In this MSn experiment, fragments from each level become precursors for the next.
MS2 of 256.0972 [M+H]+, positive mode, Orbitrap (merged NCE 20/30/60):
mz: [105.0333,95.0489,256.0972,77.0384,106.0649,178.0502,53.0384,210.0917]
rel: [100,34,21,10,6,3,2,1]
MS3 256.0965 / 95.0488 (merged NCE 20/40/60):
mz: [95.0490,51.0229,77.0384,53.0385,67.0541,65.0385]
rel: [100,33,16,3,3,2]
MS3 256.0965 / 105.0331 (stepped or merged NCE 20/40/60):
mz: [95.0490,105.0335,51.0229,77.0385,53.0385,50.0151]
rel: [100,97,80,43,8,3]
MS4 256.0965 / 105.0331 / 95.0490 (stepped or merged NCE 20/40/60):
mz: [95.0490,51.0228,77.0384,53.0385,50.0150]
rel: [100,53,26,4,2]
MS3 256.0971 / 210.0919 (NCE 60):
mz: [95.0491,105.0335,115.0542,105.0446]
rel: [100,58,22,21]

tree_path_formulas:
C15H14NO3+, minus C8H9NO2 gives C7H5O+
C15H14NO3+, minus CH2O2 gives C14H12NO+
Question: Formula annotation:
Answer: C15H13NO3
Question: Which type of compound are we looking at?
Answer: Organooxygen compounds / Carbonyl compounds
Question: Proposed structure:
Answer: O=C(c1ccccc1)c1ccc2n1CCC2C(=O)O
Question: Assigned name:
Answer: Ketorolac
